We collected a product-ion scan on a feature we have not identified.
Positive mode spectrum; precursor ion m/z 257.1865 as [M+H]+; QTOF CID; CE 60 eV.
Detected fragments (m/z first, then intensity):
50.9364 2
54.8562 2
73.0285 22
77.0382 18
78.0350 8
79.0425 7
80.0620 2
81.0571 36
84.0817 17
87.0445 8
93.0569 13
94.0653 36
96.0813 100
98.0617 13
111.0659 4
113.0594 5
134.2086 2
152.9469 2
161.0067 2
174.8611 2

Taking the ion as [M+H]+, the neutral mass is 257.1865 - 1.0073 = 256.1792 Da.
We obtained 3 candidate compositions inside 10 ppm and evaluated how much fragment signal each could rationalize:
C13H24N2O3 +2.1 ppm, 87%
C11H21FN6 -7.6 ppm, 80%
C13H24F4 -8.5 ppm, 0%
Assigning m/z 73.0285 as C3H5O2+ works for C13H24N2O3; the same peak has no subformula in C11H21FN6.
Preferred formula C13H24N2O3 -- +2.1 ppm, RDBE 3, strongest fragment support.
Interpretation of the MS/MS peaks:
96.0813 C6H10N+, loss of C7H15NO3
94.0653 C6H8N+, loss of C7H17NO3
81.0571 C5H7N+, loss of C8H18NO3
77.0382 C6H5+, loss of C7H20N2O3
73.0285 C3H5O2+, loss of C10H20N2O
Proposed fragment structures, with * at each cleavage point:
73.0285 *COCCO*
Final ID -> CC(C)N(C)C(=O)N1CCC2(CC1)COCCO2 | C13H24N2O3
